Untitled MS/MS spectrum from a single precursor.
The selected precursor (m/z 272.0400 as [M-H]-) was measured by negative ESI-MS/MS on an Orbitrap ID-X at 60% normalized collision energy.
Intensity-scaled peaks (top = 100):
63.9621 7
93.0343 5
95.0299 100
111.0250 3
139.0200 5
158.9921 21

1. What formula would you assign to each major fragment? 158.9921 C6H4FO2S-, 95.0299 C6H4F-, 63.9621 O2S-
2. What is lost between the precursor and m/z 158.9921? C5H7NO2
3. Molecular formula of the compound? C11H12FNO4S
4. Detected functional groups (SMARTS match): carboxylic acid, sulfonamide, benzene ring, pyrrolidine, aryl fluoride
5. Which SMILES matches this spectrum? O=C(O)C1CCCN1S(=O)(=O)c1ccc(F)cc1
